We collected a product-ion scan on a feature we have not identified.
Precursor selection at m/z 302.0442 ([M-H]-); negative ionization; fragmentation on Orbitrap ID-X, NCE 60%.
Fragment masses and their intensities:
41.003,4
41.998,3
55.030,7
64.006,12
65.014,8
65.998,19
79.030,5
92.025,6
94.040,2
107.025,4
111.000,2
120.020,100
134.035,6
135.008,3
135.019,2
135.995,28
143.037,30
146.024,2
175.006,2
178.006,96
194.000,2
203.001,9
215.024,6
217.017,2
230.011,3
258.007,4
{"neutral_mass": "303.0523", "precursor_ion": "C13H9ClN5O2-", "fragments": "41.003 C2HO-", "diagnostic_ions": "41.998 = cyanate", "formula": "C13H10ClN5O2", "rdbe": "11", "groups": "ketone, benzene ring, pyrimidine, aryl chloride", "smiles": "Cn1nnc2c(=O)n(CC(=O)c3ccc(Cl)cc3)cnc21"}
